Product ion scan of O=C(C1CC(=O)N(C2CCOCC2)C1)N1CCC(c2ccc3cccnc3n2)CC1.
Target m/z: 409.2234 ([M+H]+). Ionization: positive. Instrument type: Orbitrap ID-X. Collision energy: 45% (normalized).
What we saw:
<pre>
(70.065 9) (C4H8N+)
(114.091 8) (C6H12NO+)
(197.107 14) (C13H13N2+)
(214.134 7) (C13H16N3+)
(268.144 11) (C16H18N3O+)
(296.139 100) (C17H18N3O2+)
(308.139 5) (C18H18N3O2+)
(325.166 3) (C18H21N4O2+)
(409.224 4) (C23H29N4O3+)
</pre>
